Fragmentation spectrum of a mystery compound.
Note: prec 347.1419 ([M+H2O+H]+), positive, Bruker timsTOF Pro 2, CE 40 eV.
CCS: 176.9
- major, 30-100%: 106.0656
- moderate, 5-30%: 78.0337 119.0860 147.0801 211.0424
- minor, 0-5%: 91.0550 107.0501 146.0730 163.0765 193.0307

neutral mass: 328.1223
precursor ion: C18H20FN2O4+
fragments: 106.0656 C7H8N+
formula: C18H17FN2O3
groups: amide; lactam; methoxy; benzene ring; aryl fluoride
smiles: COc1ccc(F)cc1CC(=O)N1CCNC(=O)c2ccccc21
